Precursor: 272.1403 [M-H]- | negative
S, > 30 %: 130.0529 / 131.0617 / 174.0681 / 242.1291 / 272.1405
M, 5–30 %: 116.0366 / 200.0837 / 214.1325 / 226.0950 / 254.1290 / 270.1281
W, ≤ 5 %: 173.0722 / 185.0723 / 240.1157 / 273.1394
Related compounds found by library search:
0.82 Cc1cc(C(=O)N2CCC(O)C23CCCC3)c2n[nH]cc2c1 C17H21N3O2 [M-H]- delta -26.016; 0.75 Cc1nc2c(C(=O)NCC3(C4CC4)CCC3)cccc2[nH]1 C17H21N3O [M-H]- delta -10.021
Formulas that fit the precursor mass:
C15H19N3O2 (-0.6 ppm), C8H16FN9O (+5.1 ppm), C13H24NO3P (-6.6 ppm), C9H21F2N3O4 (-8.9 ppm); 15 CHNOPSFCl formulas within 10 ppm
Proposed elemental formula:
C15H19N3O2
Which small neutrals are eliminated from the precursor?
CH2O (formaldehyde) to 242.1291
Top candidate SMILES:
c12nc(C)[nH]c1cccc2C(=O)N1CCC(CO)CC1
Which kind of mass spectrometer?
Bruker timsTOF Pro 2
CE:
40 eV
CCS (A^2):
173.2
